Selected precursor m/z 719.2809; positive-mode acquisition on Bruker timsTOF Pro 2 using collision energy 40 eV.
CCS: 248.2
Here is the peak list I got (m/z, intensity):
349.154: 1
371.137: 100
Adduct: [2M+Na]+
Formula: C16H20F4N2O2
Precursor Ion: C32H40F8N4NaO4+
